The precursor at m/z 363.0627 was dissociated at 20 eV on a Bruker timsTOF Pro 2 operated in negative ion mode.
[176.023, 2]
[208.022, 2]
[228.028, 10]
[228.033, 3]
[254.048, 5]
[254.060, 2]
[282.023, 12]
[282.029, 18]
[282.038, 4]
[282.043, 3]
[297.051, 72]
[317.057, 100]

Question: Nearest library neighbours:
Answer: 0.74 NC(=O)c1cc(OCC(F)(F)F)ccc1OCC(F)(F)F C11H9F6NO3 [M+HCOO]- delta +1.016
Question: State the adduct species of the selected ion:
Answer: [M+HCOO]-
Question: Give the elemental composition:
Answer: C16H12F2N2OS
Question: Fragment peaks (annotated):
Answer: 317.057 C16H11F2N2OS-, 297.051 C16H10FN2OS-, 282.038 C16H9FNOS-
Question: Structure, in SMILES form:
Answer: CC(NC(=O)c1ccc2ncsc2c1)c1cccc(F)c1F
